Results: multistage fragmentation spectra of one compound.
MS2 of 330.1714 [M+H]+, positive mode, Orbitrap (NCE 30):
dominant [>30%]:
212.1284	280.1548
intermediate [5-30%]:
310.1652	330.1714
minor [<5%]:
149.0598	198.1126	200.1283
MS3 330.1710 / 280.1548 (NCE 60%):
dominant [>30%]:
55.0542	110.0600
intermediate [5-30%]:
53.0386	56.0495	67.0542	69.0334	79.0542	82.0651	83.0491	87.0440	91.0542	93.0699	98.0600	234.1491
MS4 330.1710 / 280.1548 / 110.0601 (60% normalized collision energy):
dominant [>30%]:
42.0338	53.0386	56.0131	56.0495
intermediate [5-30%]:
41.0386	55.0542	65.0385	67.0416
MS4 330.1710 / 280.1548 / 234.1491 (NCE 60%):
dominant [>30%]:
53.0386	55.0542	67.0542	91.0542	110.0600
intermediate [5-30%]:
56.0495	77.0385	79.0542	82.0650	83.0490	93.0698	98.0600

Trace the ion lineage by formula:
C16H25FNO5+, minus CH3FO gives C15H22NO4+, minus C9H14O3 gives C6H8NO+
C16H25FNO5+, minus CH3FO gives C15H22NO4+, minus CH2O2 gives C14H20NO2+
Identify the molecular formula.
C16H24FNO5
Enter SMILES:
O=C(O)C1CCC(C2CCN(C(=O)C3(F)CCOCC3)CC2)O1
